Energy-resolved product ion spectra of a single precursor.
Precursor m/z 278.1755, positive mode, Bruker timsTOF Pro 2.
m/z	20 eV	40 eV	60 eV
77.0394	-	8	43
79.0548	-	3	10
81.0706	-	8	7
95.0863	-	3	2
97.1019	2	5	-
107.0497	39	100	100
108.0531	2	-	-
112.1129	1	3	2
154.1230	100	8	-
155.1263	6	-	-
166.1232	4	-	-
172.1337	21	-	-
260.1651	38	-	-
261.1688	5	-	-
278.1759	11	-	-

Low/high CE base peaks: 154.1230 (C9H16NO+) / 107.0497 (C7H7O+).
adduct: [M+H]+
fragments: 260.1651 C16H22NO2+; 172.1337 C9H18NO2+; 154.1230 C9H16NO+; 107.0497 C7H7O+; 77.0394 C6H5+
formula: C16H23NO3
smiles: CN(Cc1ccc(O)cc1)C(=O)CC1CCCCC1O
name: 2-[(1S,2R)-2-hydroxycyclohexyl]-N-[(4-hydroxyphenyl)methyl]-N-methylacetamide
